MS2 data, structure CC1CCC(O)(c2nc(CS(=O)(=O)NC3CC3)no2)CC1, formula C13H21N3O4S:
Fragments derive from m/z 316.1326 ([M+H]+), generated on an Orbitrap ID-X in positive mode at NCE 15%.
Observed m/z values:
298.1217,100 (C13H20N3O3S+) | 112.0864,38 | 70.0647,36 | 234.1597,34 | 95.0851,19 (C7H11+) | 123.0799,18 | 57.0570,17 (C3H7N+) | 316.1323,16 (C13H22N3O4S+)
